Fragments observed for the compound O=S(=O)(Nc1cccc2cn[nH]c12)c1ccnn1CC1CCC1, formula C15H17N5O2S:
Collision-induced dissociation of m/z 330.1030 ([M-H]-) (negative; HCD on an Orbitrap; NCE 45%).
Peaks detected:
41.9983 5
63.9623 3
67.0301 26
107.0617 11
129.9841 3
130.0413 5
130.9923 8
131.0493 5
132.0569 9
135.0932 12
171.0239 22
197.0712 9
198.0790 3
199.0552 20
238.1107 18
266.1421 8
274.0668 12
302.0730 100
330.1048 39
